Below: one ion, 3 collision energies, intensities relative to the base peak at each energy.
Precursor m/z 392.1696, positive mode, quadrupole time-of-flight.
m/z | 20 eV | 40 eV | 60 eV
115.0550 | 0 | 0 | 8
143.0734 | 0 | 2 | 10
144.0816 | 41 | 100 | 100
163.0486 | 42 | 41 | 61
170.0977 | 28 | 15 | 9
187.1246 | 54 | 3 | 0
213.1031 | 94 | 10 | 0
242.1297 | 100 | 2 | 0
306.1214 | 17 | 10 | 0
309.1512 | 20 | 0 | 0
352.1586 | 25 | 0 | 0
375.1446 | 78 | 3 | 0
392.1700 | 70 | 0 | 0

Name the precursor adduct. [M+H]+
Exercise: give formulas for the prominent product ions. 375.1446 C19H18F3N4O+, 352.1586 C19H19FN5O+, 242.1297 C14H16N3O+, 213.1031 C13H13N2O+, 163.0486 C6H6F3N2+
Elemental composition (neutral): C19H20F3N5O
Please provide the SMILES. Cn1cc(CNC(=O)N2CCCn3c(cc4ccccc43)C2)c(C(F)(F)F)n1
